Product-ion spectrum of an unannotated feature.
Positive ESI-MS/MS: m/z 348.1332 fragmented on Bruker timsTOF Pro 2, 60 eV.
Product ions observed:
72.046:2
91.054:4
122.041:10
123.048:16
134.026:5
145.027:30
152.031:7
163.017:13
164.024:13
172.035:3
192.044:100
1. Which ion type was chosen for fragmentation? [M+H]+
2. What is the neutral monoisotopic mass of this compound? 347.1257
3. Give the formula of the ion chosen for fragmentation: C15H18F4N3O2+
4. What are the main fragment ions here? 172.035 C8H5F3N+; 152.031 C8H4F2N+; 123.048 C7H6FN+
5. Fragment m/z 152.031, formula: C8H4F2N+
6. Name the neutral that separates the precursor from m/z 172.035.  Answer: C7H13FN2O2
7. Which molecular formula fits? C15H17F4N3O2
8. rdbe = 7
9. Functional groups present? amide; aniline nitrogen; benzene ring; trifluoromethyl; aryl fluoride
10. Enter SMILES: CN(CC(=O)NC1CC1)C(=O)CNc1ccc(F)c(C(F)(F)F)c1
11. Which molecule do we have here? N-[(cyclopropylcarbamoyl)methyl]-2-{[4-fluoro-3-(trifluoromethyl)phenyl]amino}-N-methylacetamide
